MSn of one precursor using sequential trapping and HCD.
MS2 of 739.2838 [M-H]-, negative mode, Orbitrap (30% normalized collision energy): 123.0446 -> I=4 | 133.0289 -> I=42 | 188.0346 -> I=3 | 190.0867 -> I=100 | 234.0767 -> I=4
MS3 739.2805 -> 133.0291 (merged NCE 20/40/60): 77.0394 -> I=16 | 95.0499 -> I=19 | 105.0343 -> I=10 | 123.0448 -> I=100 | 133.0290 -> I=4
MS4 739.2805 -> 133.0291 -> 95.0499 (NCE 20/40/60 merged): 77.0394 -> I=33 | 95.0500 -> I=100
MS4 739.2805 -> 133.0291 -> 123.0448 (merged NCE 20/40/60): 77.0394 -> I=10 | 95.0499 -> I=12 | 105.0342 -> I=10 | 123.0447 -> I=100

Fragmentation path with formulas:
C37H47N4O8S2- -(C29H42N4O6S2)-> C8H5O2-
Give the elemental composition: C37H48N4O8S2
2D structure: CCCCC1(CCCC)CN(c2ccccc2)c2cc(SC)c(OCC(=O)NC(C(=O)NC(CC)C(=O)O)c3ccc(O)cc3)cc2S(=O)(=O)N1
Name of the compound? Odevixibat
